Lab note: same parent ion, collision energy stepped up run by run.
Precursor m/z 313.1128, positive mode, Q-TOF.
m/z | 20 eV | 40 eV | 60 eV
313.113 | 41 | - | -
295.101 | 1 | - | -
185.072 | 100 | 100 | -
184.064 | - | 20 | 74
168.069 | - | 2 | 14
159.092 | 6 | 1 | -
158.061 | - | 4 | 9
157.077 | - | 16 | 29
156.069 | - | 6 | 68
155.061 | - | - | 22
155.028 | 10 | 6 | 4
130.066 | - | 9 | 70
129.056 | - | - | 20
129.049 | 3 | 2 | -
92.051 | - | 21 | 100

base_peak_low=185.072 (C11H9N2O+); base_peak_high=92.051 (C6H6N+)
Q: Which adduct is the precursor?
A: [M+H]+
Q: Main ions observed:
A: 185.072 C11H9N2O+; 184.064 C11H8N2O+; 168.069 C11H8N2+; 157.077 C10H9N2+; 156.069 C10H8N2+; 155.061 C10H7N2+; 155.028 C6H7N2OS+; 92.051 C6H6N+
Q: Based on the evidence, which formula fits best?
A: C16H16N4OS
Q: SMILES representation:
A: CCc1cnc(NC(=O)c2cccn2Cc2ccncc2)s1
